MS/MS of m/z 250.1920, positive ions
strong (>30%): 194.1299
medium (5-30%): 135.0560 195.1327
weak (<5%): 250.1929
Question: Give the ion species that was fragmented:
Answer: [M+H]+
Question: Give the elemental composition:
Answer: C14H23N3O
Question: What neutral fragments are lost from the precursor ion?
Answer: C4H8 (butene) to 194.1299
Question: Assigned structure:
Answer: CCN(C)C(=O)c1cc(C2CC2)nn1C(C)(C)C
Question: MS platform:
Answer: Bruker timsTOF Pro 2
Question: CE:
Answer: 20 eV
Question: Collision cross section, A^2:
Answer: 230.7
